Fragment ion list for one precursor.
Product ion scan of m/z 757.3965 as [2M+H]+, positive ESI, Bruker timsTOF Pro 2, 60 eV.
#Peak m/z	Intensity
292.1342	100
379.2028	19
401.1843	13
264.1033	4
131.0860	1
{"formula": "C23H26N2O3", "rdbe": "12", "smiles": "Cc1ccc(C(=O)N2CCOCC2)cc1NC(=O)C1(c2ccccc2)CCC1", "name": "N-[2-methyl-5-(morpholine-4-carbonyl)phenyl]-1-phenylcyclobutane-1-carboxamide"}
